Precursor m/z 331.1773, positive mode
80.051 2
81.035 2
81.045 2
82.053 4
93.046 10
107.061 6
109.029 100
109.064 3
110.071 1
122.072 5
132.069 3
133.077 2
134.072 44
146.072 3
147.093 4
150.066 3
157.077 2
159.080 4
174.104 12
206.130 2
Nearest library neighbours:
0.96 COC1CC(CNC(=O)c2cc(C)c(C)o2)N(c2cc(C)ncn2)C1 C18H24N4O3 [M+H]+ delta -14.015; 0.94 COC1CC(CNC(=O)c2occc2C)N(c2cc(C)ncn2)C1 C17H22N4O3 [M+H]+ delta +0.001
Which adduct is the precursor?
[M+H]+
Neutral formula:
C17H22N4O3
Assign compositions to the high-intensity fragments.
174.104 C10H12N3+; 134.072 C7H8N3+; 109.029 C6H5O2+
Which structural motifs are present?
amide, methoxy, pyrrolidine, furan, pyrimidine
Translate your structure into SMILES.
COC1CC(CNC(=O)c2cocc2C)N(c2cc(C)ncn2)C1
MS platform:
Bruker timsTOF Pro 2
CE:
60 eV
Collision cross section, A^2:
177.2
